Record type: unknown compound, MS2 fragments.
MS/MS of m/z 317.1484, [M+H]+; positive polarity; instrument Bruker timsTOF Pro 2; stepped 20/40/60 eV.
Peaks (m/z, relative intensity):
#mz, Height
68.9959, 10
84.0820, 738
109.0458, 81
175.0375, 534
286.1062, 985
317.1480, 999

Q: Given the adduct [M+H]+, what is the neutral mass? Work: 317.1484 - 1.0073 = 316.1411 Da.
Within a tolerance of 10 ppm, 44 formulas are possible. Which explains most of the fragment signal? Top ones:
C12H20F4N2O3 +0.4 ppm, 100%
C10H17FN8O3 +1.1 ppm, 100%
C15H22F2N2OS -3.1 ppm, 100%
C15H19F3N2O2 +4.0 ppm, 100%
C18H18F2N2O +7.6 ppm, 100%
Fragment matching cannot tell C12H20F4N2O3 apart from C15H19F3N2O2; the correct formula is C15H19F3N2O2 (+4.0 ppm, RDBE 6).
What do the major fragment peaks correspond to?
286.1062 C14H15F3NO2+, loss of methylamine (CH5N)
175.0375 C8H6F3O+, loss of C7H14N2O
84.0820 C5H10N+, loss of C10H10F3NO2; tetrahydropyridinium (piperidine type)
Best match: CNC1CCCN(C(=O)Cc2ccc(OC(F)(F)F)cc2)C1 [C15H19F3N2O2]
